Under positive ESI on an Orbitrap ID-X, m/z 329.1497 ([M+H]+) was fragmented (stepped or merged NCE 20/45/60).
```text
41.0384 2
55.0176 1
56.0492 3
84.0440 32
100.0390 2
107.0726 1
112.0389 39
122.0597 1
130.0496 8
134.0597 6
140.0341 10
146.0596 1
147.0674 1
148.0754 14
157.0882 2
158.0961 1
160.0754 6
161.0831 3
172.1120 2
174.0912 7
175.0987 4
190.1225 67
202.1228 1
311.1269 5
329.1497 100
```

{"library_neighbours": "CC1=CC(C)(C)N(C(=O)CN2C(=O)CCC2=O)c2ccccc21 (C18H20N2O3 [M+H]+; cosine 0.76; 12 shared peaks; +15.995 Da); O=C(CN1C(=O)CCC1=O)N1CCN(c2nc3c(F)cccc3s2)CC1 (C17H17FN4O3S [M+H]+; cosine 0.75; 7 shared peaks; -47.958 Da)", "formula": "C18H20N2O4", "precursor_ion": "C18H21N2O4+", "fragments": "190.1225 C12H16NO+; 148.0754 C9H10NO+; 140.0341 C6H6NO3+; 112.0389 C5H6NO2+; 84.0440 C4H6NO+", "smiles": "CC1=CC(C)(C)Nc2ccc(OC(=O)CN3C(=O)CCC3=O)cc21"}
